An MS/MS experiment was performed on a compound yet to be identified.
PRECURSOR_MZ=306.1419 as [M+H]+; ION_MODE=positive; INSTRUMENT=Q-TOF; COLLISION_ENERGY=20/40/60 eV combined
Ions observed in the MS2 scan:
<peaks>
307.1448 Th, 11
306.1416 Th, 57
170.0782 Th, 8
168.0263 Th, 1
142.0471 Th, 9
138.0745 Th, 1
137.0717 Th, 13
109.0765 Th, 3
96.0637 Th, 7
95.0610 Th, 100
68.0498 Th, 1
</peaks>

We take [M+H]+, so the intact neutral weighs 306.1419 - 1.0073 = 305.1346 Da.
Mass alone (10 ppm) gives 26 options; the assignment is C16H17F2N3O, error +2.1 ppm, RDBE 9.
Assign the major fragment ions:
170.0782 C9H10F2N+, loss of C7H8N2O
142.0471 C7H6F2N+, loss of C9H12N2O
137.0717 C7H9N2O+, loss of C9H9F2N
Structural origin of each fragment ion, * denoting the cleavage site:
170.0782 *N1CCCc2c(F)ccc(F)c21
137.0717 *C(=O)CCc1cnn(C)c1
The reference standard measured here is 1-(5,8-difluoro-1,2,3,4-tetrahydroquinolin-1-yl)-3-(1-methyl-1H-pyrazol-4-yl)propan-1-one, C16H17F2N3O, c1cc(F)c2c(c1F)N(C(=O)CCc1cnn(C)c1)CCC2.
